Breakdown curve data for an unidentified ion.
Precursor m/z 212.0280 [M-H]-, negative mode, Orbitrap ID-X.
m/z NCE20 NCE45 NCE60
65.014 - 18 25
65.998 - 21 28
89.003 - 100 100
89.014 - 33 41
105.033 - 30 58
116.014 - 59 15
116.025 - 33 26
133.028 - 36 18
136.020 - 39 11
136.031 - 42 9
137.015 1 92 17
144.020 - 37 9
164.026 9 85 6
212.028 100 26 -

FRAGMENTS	164.026 C7H3FN3O-, 144.020 C7H2N3O-, 133.028 C6H3N3O-, 116.025 C6H2N3-
FORMULA	C8H5F2N3O2
NAME	7-(difluoromethyl)pyrazolo[1,5-a]pyrimidine-6-carboxylic acid
SMILES	O=C(O)c1cnc2ccnn2c1C(F)F
